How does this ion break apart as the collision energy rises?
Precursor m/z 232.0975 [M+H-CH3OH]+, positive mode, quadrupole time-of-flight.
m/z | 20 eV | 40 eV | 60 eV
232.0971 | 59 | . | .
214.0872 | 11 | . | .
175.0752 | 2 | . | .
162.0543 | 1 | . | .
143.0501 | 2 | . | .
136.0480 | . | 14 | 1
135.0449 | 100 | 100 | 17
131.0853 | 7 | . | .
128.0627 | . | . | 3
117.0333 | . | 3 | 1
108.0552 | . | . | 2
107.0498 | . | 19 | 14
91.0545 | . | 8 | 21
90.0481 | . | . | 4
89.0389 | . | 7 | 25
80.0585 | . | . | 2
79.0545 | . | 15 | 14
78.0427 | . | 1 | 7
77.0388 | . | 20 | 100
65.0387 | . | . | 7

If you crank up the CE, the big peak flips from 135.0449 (C8H7O2+) to 77.0388 (C6H5+).
{"fragments": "214.0872 C13H12NO2+, 135.0449 C8H7O2+, 107.0498 C7H7O+, 91.0545 C7H7+, 89.0389 C7H5+, 79.0545 C6H7+, 77.0388 C6H5+", "formula": "C14H17NO4", "smiles": "COC(C(=O)NCc1cccc(C(=O)O)c1)C1CC1", "name": "3-[(2-cyclopropyl-2-methoxyacetamido)methyl]benzoic acid"}
